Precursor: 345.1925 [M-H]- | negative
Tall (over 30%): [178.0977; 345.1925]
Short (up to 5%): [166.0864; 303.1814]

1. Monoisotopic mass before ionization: 346.2005
2. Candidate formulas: C13H27ClN8O (+0.4 ppm), C18H26N4O3 (-2.1 ppm), C13H29F3N4OS (-4.7 ppm); 16 CHNOPSFCl formulas within 5 ppm
3. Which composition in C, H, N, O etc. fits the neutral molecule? C18H26N4O3
4. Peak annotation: 178.0977 C9H12N3O-
5. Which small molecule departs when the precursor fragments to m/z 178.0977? C9H13NO2
6. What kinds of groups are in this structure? amide, pyridine, morpholine
7. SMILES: CC(=O)NC1(C(=O)Nc2ccc(N3CCOCC3)cn2)CCCCC1
8. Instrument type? Orbitrap ID-X
9. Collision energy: NCE 20
